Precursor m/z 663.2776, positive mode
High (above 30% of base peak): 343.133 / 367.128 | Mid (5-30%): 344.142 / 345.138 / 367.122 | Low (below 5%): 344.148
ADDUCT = [2M+Na]+
FORMULA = C16H18F2N4O
INSTRUMENT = Bruker timsTOF Pro 2
COLLISION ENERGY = 40 eV
CCS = 234.3
